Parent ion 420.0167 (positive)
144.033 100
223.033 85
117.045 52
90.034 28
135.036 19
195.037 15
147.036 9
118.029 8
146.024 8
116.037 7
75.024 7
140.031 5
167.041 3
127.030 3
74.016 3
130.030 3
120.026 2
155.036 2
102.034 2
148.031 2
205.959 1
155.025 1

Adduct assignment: [M+H]+
Neutral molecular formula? C18H12BrF2N3O2
Which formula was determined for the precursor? C18H13BrF2N3O2+
Formula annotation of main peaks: 223.033 C10H5F2N2O2+; 195.037 C9H5F2N2O+; 118.029 C7H4NO+; 117.045 C7H5N2+; 116.037 C7H4N2+
Which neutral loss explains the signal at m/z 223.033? C8H8BrN
Suggested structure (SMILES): n1c(-c2ccc(C(=O)N3CCc4ccc(Br)cc43)cc2)noc1C(F)F
MS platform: Bruker timsTOF Pro 2
CE: 60 eV
CCS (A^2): 193.5
